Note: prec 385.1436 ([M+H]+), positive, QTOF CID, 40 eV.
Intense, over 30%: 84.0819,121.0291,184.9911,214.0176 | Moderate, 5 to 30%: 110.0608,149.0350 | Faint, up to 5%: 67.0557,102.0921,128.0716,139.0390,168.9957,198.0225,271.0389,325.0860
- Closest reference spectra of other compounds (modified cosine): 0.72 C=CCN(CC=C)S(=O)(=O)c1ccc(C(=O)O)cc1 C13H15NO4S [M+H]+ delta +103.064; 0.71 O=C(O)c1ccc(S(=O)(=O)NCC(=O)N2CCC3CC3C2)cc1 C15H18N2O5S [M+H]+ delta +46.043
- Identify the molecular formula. C17H24N2O6S
- Deduce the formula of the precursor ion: C17H25N2O6S+
- What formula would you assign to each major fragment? 214.0176 C8H8NO4S+, 198.0225 C8H8NO3S+, 184.9911 C7H5O4S+, 128.0716 C6H10NO2+, 121.0291 C7H5O2+, 110.0608 C6H8NO+, 84.0819 C5H10N+
- What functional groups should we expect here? carboxylic acid; amide; sulfonamide; benzene ring; piperidine
- Can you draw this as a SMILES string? CC(C)OC1CCN(C(=O)CNS(=O)(=O)c2ccc(C(=O)O)cc2)CC1
